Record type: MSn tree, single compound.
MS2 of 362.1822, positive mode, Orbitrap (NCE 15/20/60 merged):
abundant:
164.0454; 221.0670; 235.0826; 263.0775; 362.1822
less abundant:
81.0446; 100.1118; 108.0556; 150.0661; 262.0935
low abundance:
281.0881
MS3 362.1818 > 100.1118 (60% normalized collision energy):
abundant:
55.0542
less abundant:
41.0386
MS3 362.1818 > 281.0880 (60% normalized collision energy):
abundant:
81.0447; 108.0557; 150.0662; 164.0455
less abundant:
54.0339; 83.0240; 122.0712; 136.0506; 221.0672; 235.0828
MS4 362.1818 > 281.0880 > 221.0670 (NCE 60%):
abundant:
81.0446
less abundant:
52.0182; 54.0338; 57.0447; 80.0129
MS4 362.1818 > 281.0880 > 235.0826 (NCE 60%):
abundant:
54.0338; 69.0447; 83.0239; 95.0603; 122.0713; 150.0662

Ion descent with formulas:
C17H24N5O4+ -(C11H10N4O4)-> C6H14N+
Which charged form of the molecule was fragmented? [M+H]+. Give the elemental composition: C17H23N5O4. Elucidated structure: Cn1c(=O)c2nc(CCC(=O)NC3CCCCC3)c(=O)[nH]c2n(C)c1=O.
